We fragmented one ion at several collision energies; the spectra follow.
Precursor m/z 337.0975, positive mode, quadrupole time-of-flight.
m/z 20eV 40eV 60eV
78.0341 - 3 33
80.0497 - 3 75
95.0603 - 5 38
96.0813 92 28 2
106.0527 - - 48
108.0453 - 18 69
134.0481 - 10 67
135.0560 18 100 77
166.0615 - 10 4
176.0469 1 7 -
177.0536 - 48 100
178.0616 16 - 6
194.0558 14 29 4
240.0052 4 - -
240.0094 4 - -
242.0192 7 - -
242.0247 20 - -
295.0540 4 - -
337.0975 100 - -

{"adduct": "[M+H]+", "fragments": "242.0247 C8H8N3O4S+; 178.0616 C8H8N3O2+; 96.0813 C6H10N+", "formula": "C14H16N4O4S", "name": "1-methyl-2,4-dioxo-N,N-bis(prop-2-en-1-yl)-1H,2H,3H,4H-pyrido[2,3-d]pyrimidine-6-sulfonamide", "smiles": "C=CCN(CC=C)S(=O)(=O)c1cnc2c(c1)c(=O)[nH]c(=O)n2C"}
